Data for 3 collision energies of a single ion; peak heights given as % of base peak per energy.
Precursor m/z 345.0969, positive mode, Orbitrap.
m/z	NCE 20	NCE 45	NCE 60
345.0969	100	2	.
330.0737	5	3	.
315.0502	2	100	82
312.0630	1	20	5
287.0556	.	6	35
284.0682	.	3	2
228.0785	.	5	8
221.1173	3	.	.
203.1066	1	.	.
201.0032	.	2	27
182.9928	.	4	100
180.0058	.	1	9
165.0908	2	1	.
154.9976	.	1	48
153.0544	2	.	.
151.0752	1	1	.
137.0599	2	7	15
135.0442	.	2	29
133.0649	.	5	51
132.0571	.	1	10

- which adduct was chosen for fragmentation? [M+H]+
- Determine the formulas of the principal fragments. 315.0502 C16H11O7+, 312.0630 C17H12O6+, 287.0556 C15H11O6+
- Neutral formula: C18H16O7
- Biosynthetic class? Shikimates and Phenylpropanoids > Flavonoids
- Annotated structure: COc1ccc(-c2cc(=O)c3c(O)c(OC)c(O)c(OC)c3o2)cc1
- What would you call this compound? Nevadensin
- Has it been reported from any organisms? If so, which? Mentha x piperita, Limnophila geoffrayi and 28 more
